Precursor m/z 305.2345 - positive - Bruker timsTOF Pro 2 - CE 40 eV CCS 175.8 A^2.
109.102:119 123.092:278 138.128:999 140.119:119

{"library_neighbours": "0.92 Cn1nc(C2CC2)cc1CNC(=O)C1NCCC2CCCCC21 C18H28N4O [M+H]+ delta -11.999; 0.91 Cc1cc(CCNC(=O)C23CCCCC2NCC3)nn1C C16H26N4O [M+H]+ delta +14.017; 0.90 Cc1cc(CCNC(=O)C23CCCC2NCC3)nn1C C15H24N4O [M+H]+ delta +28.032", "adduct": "[M+H]+", "candidate_formulas": "C14H29FN4O2 (-0.8 ppm), C15H33N2O2P (-2.4 ppm), C17H28N4O (+3.0 ppm); 8 CHNOPSFCl formulas within 10 ppm", "formula": "C17H28N4O", "fragments": "140.119 C7H14N3+; 138.128 C9H16N+; 123.092 C7H11N2+; 109.102 C8H13+", "groups": "amide, secondary amine, piperidine, pyrazole", "smiles": "Cc1cc(CCNC(=O)C2NCCC3CCCCC32)nn1C"}
